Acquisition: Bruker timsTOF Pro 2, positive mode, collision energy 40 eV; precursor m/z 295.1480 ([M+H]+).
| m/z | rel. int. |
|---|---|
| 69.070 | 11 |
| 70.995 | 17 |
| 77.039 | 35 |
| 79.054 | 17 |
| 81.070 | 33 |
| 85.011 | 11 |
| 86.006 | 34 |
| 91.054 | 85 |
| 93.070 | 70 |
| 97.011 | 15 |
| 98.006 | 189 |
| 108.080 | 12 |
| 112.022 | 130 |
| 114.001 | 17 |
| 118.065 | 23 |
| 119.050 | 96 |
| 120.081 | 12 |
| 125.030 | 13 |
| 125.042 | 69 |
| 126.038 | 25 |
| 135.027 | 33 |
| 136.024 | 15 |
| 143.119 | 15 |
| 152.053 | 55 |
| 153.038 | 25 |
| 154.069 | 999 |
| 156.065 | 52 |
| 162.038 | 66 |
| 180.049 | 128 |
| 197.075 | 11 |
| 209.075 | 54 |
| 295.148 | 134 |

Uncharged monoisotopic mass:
294.1402
Ion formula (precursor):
C15H23N2O2S+
Fragment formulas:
209.075 C10H13N2OS+; 180.049 C9H10NOS+; 162.038 C9H8NS+; 154.069 C8H12NS+; 152.053 C8H10NS+; 112.022 C5H6NS+; 98.006 C4H4NS+; 77.039 C6H5+
m/z 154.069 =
C8H12NS+
Which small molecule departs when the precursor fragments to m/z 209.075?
C5H10O
Write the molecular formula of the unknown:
C15H22N2O2S
Q: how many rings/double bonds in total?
6
Which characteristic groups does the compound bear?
amide, alcohol, thiazole
Annotated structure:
O=C(NCC(CO)C1CC1)c1scnc1C1CCCC1
